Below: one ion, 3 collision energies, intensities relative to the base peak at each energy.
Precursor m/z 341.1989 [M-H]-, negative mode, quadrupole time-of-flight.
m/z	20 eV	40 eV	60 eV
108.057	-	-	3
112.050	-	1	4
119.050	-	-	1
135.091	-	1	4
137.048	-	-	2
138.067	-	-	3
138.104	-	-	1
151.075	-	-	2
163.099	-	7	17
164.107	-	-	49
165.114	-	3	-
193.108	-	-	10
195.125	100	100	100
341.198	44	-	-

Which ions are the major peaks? 195.125 C9H15N4O-; 164.107 C10H14NO-; 163.099 C8H11N4-
Candidate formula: C19H26N4O2
Known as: 2-(2,5-dimethylphenyl)-1-{2-[3-(methoxymethyl)-1H-1,2,4-triazol-5-yl]piperidin-1-yl}ethan-1-one
Canonical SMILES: COCc1n[nH]c(C2CCCCN2C(=O)Cc2cc(C)ccc2C)n1
